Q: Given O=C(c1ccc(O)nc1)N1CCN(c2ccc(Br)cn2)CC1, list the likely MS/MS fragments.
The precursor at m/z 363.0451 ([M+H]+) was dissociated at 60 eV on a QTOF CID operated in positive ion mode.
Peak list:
mz=66.0357 int=4.4
mz=94.0291 int=71.9
mz=119.0617 int=7.5
mz=120.0675 int=4.6
mz=122.0245 int=100.0
mz=198.9865 int=24.4
Ion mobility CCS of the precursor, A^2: 172.2
